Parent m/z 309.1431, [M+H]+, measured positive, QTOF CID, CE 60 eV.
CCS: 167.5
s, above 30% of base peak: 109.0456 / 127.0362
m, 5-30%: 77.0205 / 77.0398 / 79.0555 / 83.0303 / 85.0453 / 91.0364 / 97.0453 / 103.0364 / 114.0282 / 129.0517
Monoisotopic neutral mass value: 308.1348. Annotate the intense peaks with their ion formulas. 129.0517 C4H8F3O+; 127.0362 C4H6F3O+; 109.0456 C4H7F2O+; 103.0364 C5H5F2+; 77.0205 C3H3F2+. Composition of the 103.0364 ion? C5H5F2+. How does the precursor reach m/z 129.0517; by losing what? C9H12N2O2. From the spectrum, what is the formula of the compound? C13H19F3N2O3. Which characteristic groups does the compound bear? alcohol; urea; trifluoromethyl. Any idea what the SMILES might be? O=C(NC1C2COCC21)N1CCCC(O)(C(F)(F)F)CC1.
